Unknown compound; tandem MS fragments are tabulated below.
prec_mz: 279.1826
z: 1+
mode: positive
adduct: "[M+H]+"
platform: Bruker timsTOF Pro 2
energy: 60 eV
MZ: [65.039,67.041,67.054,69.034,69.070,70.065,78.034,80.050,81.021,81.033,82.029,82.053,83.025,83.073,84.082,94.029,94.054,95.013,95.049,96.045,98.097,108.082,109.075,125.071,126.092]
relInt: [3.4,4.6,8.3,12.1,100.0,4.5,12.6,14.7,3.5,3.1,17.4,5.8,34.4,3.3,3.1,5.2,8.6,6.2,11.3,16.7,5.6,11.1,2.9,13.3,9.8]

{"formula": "C14H22N4O2", "smiles": "Cc1noc(C2CCN(C(=O)N(C)C3CCCC3)C2)n1"}
